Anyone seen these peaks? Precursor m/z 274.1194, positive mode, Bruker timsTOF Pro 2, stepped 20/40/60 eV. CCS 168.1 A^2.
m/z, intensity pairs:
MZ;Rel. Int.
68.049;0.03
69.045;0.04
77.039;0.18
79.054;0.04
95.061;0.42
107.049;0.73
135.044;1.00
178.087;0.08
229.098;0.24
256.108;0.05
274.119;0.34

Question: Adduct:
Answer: [M+H]+
Question: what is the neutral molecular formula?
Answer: C14H15N3O3
Question: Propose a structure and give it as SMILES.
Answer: C(=O)(NCc1ccc(C(=O)O)cc1)C(C)n1cccn1
